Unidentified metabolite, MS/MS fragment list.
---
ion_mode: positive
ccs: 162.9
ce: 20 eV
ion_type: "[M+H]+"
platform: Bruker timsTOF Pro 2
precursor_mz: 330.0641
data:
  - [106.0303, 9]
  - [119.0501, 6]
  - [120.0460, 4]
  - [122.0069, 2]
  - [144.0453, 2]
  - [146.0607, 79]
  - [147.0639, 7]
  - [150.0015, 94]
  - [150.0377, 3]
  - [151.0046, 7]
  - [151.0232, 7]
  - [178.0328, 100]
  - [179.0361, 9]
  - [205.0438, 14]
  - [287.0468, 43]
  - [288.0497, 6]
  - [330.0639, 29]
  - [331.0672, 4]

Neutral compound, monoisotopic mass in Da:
329.0558
Peak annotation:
178.0328 C9H8NOS+; 151.0232 C3H2F3N4+; 146.0607 C9H8NO+; 120.0460 C7H6NO+; 119.0501 C8H7O+
Which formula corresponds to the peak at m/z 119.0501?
C8H7O+
Formula:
C12H10F3N5OS
Total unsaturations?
9
Functional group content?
nitrile; thioether; benzene ring; trifluoromethyl
Top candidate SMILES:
N#Cc1ccccc1OCCSc1nnnn1CC(F)(F)F
